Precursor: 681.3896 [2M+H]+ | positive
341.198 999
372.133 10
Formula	C19H24N4O2
Instrument	Bruker timsTOF Pro 2
Collision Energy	20 eV
Ccs	271.9
